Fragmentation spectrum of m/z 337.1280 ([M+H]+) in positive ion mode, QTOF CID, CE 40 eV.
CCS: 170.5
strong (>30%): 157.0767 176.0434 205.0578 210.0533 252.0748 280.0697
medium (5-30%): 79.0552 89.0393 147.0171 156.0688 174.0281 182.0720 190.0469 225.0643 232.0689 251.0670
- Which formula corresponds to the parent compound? C16H15F3N4O
- Resolved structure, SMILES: O=C(NC1CC1)c1cccc(CNc2nccc(C(F)(F)F)n2)c1
